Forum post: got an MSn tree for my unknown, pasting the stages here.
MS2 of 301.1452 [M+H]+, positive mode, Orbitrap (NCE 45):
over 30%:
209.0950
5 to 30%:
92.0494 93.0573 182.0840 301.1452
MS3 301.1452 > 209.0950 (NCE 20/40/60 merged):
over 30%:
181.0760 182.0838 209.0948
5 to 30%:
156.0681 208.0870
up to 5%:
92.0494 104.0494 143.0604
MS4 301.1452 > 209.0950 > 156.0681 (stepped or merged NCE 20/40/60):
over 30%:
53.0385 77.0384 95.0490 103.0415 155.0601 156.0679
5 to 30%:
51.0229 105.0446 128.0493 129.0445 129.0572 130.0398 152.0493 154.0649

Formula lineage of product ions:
C19H17N4+ -(C6H6N)-> C13H11N3+ -(C3H3N)-> C10H8N2+
Formula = C19H16N4
Smiles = c1cncc(CNc2cccc(-c3nc4ccccc4[nH]3)c2)c1
Name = 3-(1H-benzimidazol-2-yl)-N-(3-pyridinylmethyl)aniline
